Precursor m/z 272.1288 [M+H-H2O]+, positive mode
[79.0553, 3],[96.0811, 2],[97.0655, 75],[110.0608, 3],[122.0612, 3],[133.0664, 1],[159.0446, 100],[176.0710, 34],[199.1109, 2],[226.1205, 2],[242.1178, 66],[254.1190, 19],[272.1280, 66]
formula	C16H19NO4
fragments	254.1190 C16H16NO2+, 242.1178 C15H16NO2+, 176.0710 C10H10NO2+, 159.0446 C10H7O2+, 97.0655 C6H9O+
rdbe	8
smiles	Cc1ccc2oc(C(=O)NCC3(O)CCOCC3)cc2c1
instrument	Bruker timsTOF Pro 2
collision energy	20 eV
ccs	170.4
